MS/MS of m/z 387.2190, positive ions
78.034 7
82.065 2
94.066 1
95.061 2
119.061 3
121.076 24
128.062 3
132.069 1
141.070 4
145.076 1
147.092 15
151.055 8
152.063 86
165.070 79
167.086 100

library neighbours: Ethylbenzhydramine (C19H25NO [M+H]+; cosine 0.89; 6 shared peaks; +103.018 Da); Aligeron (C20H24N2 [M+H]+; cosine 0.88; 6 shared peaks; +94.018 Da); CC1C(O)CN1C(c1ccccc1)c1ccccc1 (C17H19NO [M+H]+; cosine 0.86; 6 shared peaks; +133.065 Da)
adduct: [M+H]+
formula: C24H26N4O
precursor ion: C24H27N4O+
smiles: N(C(=O)CN1CCN(c2ccccn2)CC1)C(c1ccccc1)c1ccccc1
instrument: Bruker timsTOF Pro 2
collision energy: 60 eV
ccs: 200.5
